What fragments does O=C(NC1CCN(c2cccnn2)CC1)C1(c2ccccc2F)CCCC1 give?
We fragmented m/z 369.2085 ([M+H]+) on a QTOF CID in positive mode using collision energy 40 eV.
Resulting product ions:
108.0561=19 C5H6N3+; 109.0451=93 C7H6F+; 134.0719=3; 162.1029=22 C9H12N3+; 163.0919=100 C11H12F+
179.1294=33 C9H15N4+; 369.2088=5 C21H26FN4O+
